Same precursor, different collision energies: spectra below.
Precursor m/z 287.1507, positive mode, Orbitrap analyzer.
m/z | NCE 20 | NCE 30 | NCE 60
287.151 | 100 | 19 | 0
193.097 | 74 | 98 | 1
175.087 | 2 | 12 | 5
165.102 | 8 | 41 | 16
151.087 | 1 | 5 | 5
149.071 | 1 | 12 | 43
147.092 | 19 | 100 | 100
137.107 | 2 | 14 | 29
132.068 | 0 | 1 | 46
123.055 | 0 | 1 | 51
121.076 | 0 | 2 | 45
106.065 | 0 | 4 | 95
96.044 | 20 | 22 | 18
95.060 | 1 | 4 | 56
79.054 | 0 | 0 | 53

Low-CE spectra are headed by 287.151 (C15H19N4O2+); high-CE spectra are headed by 147.092 (C9H11N2+).
- In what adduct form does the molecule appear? [M+H]+
- Proposed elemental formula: C15H18N4O2
- Give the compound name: 1-methyl-3-(oxan-4-yl)-N-(pyridin-4-yl)-1H-pyrazole-4-carboxamide
- Structure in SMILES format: Cn1cc(C(=O)Nc2ccncc2)c(C2CCOCC2)n1
